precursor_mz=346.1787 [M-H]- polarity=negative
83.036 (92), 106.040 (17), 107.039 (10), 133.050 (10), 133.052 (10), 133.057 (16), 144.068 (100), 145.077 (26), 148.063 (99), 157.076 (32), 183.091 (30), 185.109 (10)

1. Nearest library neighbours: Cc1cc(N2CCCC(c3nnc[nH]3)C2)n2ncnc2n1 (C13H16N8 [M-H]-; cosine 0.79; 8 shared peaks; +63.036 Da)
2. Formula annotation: C19H21N7
3. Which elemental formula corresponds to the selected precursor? C19H20N7-
4. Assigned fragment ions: 183.091 C12H11N2-; 157.076 C10H9N2-; 148.063 C6H6N5-; 145.077 C9H9N2-; 144.068 C9H8N2-
5. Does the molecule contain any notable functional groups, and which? benzene ring; piperidine; imidazole; pyrimidine
6. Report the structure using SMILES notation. c1nc2nc(C)cc(N3CCCC(c4nc5cc(C)ccc5[nH]4)C3)n2n1
7. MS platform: Bruker timsTOF Pro 2
8. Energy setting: 60 eV
9. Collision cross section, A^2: 184.7
